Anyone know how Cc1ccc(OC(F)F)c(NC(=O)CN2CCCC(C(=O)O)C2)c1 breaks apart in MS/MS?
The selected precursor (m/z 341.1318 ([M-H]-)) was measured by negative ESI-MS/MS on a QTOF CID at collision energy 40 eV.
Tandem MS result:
strong (>30%): 132.046 [C8H6NO-] 122.061 [C7H8NO-] 247.144 [C14H19N2O2-]
medium (5-30%): 140.072 [C7H10NO2-]
weak (<5%): 131.038 [C8H5NO-]
CCS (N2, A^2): 177.2
